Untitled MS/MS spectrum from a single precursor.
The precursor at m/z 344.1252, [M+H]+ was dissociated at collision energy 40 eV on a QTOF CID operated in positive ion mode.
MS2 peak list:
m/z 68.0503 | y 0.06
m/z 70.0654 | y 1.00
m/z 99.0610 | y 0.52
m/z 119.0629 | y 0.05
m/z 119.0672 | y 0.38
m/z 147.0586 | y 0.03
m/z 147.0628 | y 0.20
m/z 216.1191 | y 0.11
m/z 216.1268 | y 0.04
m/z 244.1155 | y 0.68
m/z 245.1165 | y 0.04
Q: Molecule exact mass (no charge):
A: 343.1166
Q: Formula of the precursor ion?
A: C15H20F2N3O2S+
Q: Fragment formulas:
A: 216.1191 C11H16F2NO+; 119.0672 C6H9F2+; 99.0610 C6H8F+; 70.0654 C4H8N+; 68.0503 C4H6N+
Q: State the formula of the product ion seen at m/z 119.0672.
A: C6H9F2+
Q: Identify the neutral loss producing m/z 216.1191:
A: C4H4N2OS
Q: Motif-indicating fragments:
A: 70.0654 = pyrrolinium (proline/pyrrolidine immonium)
Q: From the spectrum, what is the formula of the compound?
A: C15H19F2N3O2S
Q: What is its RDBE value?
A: 7
Q: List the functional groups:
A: amide, pyrrolidine, thiazole
Q: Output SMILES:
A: C1CC(C(=O)Nc2nccs2)N(C(=O)C2CCC(F)(F)CC2)C1
